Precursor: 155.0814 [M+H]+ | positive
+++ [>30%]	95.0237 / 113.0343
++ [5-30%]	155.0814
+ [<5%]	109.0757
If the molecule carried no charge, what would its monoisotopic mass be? 154.0742
Provide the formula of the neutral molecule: C7H10N2O2
Annotated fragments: 113.0343 C4H5N2O2+; 95.0237 C4H3N2O+
Translate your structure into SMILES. CC(C)n1nccc1C(=O)O
Which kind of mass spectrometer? Orbitrap ID-X
Collision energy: NCE 15
